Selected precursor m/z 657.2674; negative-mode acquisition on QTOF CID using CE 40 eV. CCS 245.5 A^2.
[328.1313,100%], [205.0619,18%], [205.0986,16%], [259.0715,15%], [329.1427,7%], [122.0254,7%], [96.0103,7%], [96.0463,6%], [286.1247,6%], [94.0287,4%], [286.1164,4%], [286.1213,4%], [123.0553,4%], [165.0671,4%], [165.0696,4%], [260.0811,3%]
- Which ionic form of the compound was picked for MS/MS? [2M-H]-
- Molecular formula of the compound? C17H19N3O4
- Annotate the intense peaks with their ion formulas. 328.1313 C17H18N3O4-; 205.0986 C11H13N2O2-; 205.0619 C10H9N2O3-
- Total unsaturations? 10
- What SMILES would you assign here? o1nc(CC(=O)N2CCN(C(=O)c3cccc(O)c3)CC2)cc1C
